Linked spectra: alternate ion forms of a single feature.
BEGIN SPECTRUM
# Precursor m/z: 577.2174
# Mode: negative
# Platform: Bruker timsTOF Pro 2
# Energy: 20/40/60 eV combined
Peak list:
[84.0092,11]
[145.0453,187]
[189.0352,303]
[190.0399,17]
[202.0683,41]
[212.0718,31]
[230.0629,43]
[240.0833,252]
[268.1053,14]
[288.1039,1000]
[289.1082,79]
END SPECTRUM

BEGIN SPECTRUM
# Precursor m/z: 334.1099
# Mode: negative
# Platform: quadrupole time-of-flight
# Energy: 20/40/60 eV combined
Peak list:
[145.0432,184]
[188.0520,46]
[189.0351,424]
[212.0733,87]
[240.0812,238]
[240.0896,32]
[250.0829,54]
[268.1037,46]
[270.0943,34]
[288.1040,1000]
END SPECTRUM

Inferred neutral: 289.1123 from 577.2174 as [2M-H]-, 289.1117 from 334.1099 as [M+HCOO]-
Chemical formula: C16H16FNO3
Which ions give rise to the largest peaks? from the [M+HCOO]- precursor, 288.1040 C16H15FNO3-; 270.0943 C16H13FNO2-; 188.0520 C11H7FNO-
Suggested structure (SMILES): c1cc(C(=O)N2CC(O)CC2CO)c2ccccc2c1F
